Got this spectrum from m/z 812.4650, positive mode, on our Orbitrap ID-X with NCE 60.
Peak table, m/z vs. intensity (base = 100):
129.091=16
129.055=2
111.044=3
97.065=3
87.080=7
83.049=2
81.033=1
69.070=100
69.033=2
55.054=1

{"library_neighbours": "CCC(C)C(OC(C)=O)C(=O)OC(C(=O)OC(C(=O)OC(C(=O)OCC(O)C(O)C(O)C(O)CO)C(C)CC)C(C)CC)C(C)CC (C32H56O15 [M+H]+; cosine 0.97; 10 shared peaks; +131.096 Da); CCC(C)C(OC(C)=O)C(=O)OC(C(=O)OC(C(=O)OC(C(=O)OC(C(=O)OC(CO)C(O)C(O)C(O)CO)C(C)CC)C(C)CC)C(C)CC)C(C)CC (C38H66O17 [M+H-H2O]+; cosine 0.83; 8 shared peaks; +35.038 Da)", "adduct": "[M+NH4]+", "formula": "C38H66O17", "class": "Hexacarboxylic acids and derivatives", "smiles": "CCC(C)C(OC(C)=O)C(=O)OC(C(=O)OC(C(=O)OC(C(=O)OC(C(=O)OCC(O)C(O)C(O)C(O)CO)C(C)CC)C(C)CC)C(C)CC)C(C)CC"}
